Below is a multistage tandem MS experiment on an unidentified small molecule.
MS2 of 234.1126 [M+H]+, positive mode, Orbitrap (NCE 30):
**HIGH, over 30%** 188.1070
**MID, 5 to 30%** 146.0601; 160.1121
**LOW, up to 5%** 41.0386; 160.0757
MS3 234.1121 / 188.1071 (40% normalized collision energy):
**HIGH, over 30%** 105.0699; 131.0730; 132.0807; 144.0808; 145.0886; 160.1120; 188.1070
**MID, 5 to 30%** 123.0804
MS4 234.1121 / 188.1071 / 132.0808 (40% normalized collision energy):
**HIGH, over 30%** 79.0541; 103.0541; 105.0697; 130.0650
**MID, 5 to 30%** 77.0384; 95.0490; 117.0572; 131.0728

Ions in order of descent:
C13H16NO3+, minus CH2O2 gives C12H14NO+, minus C3H4O gives C9H10N+
1. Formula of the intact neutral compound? C13H15NO3
2. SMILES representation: Cc1ccc(N2CCC(C(=O)O)C2=O)cc1C
3. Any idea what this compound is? 1-(3,4-dimethylphenyl)-2-oxopyrrolidine-3-carboxylic acid
